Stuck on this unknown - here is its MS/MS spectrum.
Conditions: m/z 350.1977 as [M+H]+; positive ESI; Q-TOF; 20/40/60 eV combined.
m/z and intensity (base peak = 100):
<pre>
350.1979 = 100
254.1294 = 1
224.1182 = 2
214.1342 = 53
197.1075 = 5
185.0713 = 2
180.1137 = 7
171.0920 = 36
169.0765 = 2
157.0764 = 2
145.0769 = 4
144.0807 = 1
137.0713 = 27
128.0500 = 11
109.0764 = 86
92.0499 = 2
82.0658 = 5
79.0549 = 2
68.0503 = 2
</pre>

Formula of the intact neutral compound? C20H23N5O
Proposed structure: Cc1cc(C)n(CC(=O)N2CCN(c3ccc4ccccc4n3)CC2)n1
What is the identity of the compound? 2-(3,5-dimethyl-1H-pyrazol-1-yl)-1-[4-(quinolin-2-yl)piperazin-1-yl]ethan-1-one
